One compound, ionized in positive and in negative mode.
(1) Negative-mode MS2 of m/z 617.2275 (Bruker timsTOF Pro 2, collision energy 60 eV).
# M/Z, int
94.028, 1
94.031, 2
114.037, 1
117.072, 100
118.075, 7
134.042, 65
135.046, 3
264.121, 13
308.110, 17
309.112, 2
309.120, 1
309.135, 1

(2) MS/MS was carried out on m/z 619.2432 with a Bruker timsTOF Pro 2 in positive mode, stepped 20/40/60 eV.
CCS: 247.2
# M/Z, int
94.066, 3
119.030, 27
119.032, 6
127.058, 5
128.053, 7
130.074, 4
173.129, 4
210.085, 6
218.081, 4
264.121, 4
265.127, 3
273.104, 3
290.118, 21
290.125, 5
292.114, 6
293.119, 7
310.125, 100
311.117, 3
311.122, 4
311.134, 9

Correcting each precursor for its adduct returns 309.1174 from 617.2275 as [2M-H]-, 309.1180 from 619.2432 as [2M+H]+.
{"formula": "C16H17F2NO3", "fragments": "from the [2M-H]- precursor, 308.110 C16H16F2NO3-, 264.121 C15H16F2NO-, 134.042 C5H6F2NO-, 117.072 C9H9-", "smiles": "O=C(O)C1CN(C(=O)C2(C(F)F)CC2)CC1c1ccccc1"}
